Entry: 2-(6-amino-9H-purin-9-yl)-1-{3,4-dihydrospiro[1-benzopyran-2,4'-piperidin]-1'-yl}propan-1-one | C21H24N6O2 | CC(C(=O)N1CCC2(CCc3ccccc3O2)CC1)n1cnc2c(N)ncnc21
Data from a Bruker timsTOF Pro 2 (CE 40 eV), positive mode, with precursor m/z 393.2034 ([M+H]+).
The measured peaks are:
big peaks at m/z 136.063 [C5H6N5+] / 159.081 [C11H11O+] / 162.078 [C7H8N5+] / 230.155 [C15H20NO+] / 393.204 [C21H25N6O2+].
mid-size peaks at m/z 107.050 [C7H7O+] / 124.113 [C8H14N+] / 147.081 [C10H11O+] / 190.073 [C8H8N5O+] / 202.124 [C13H16NO+] / 207.100 [C8H11N6O+] / 287.162 [C14H19N6O+].
CCS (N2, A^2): 197.1
